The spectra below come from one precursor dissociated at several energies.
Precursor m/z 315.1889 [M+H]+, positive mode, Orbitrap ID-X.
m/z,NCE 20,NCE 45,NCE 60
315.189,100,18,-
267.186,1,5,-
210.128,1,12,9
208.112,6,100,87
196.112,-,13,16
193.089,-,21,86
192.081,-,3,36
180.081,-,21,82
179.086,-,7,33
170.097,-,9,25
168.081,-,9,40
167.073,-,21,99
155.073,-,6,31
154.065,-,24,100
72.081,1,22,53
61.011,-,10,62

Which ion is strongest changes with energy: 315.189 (C19H27N2S+) at the low end, 154.065 (C11H8N+) at the high end.
State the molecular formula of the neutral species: C19H26N2S. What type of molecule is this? Quinolines and derivatives / Indoloquinolines. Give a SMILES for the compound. CCCN1CC(CSC)CC2c3cccc4[nH]cc(c34)CC21. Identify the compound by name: pergolide.
